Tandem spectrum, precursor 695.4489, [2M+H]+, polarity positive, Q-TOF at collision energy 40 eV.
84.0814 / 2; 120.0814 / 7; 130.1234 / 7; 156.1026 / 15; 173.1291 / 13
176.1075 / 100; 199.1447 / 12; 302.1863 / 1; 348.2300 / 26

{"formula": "C19H29N3O3", "rdbe": "7", "name": "4-ethoxy-N-[1-(4-propanamidophenyl)ethyl]piperidine-1-carboxamide", "smiles": "CCOC1CCN(C(=O)NC(C)c2ccc(NC(=O)CC)cc2)CC1"}
